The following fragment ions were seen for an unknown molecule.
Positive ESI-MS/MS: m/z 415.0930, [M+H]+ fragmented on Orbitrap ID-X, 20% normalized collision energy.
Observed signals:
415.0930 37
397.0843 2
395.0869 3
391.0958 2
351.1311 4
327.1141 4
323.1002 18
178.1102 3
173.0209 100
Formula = C18H17F3N2O4S
Smiles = COc1ccc(N2CCCS2(=O)=O)cc1NC(=O)c1cccc(C(F)(F)F)c1
